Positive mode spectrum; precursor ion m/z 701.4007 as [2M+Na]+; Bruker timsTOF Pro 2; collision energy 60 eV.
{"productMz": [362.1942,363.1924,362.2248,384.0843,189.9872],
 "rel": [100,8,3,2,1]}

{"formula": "C19H25N5O"}
